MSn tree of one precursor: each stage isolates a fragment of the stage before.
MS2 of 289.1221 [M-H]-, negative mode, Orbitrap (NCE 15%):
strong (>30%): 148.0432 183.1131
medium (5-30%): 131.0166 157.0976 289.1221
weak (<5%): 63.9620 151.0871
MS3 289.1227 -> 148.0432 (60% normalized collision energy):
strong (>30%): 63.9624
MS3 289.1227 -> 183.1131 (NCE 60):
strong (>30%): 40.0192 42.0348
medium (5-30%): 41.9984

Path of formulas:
C12H21N2O4S- -(C7H11NO2)-> C5H10NO2S-
C12H21N2O4S- -(C3H6O2S)-> C9H15N2O2-
- Determine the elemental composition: C12H22N2O4S
- Predicted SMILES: COC1(CNC(=O)N2CCS(=O)(=O)CC2C)CCC1
